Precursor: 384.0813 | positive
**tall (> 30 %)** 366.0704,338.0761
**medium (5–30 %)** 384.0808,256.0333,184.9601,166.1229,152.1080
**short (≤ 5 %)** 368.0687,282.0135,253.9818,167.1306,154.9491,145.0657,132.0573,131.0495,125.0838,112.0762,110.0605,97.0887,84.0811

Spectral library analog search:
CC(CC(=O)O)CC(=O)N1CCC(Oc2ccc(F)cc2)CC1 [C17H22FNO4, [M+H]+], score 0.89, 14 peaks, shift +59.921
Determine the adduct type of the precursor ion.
[M+H]+
What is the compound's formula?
C17H22BrNO4
Which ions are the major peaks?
366.0704 C17H21BrNO3+, 338.0761 C16H21BrNO2+, 282.0135 C12H13BrNO2+, 256.0333 C11H15BrNO+, 184.9601 C7H6BrO+, 167.1306 C10H17NO+, 166.1229 C10H16NO+, 152.1080 C9H14NO+
Diagnostic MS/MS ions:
84.0811 = tetrahydropyridinium (piperidine type)
Hydrogen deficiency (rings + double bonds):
7
Functional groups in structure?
carboxylic acid, amide, benzene ring, piperidine, aryl bromide
Please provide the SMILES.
CC(CC(=O)O)CC(=O)N1CCC(Oc2cccc(Br)c2)CC1
Which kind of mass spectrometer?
Bruker timsTOF Pro 2
Which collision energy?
20/40/60 eV combined
CCS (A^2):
185.8
